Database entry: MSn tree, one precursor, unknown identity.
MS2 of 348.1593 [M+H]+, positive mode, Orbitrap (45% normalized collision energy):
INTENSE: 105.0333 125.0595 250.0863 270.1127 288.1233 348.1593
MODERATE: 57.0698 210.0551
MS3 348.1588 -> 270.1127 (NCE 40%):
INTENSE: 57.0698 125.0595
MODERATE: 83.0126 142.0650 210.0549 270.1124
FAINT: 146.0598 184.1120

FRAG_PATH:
C22H22NO3+ -(C6H6)-> C16H16NO3+
formula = C22H21NO3
smiles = C(CCC)c1c(O)[nH]c(-c2ccccc2)c(C(=O)c2ccccc2)c1=O
